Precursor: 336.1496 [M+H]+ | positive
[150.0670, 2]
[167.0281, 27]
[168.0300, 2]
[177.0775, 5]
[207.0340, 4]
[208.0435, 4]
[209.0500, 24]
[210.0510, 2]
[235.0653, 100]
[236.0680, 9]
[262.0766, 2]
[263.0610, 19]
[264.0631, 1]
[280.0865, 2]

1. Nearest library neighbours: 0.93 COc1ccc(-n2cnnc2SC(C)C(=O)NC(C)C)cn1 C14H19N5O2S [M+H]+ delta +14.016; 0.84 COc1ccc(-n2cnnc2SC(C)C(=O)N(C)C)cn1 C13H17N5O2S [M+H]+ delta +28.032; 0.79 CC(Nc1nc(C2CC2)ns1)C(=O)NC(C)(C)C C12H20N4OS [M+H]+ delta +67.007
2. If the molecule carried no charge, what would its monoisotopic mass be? 335.1416
3. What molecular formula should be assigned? C15H21N5O2S
4. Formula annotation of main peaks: 263.0610 C11H11N4O2S+; 235.0653 C10H11N4OS+; 209.0500 C8H9N4OS+; 207.0340 C8H7N4OS+; 177.0775 C8H9N4O+
5. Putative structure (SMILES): CC(Sc1nncn1-c1ccc(OC)nc1)C(=O)NC(C)(C)C
6. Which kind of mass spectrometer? Bruker timsTOF Pro 2
7. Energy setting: 40 eV
8. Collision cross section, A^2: 182.3
